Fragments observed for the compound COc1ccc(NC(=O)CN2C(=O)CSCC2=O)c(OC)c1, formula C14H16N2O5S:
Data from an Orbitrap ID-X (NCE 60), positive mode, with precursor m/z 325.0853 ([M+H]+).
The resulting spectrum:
44.0493 (4.9), 58.9948 (3.1), 61.0104 (5.6), 74.0056 (3.1), 88.0213 (100.0), 116.0163 (59.7), 122.0599 (5.0), 124.0392 (2.9), 139.0627 (15.9), 144.0114 (5.6), 154.0862 (11.1)
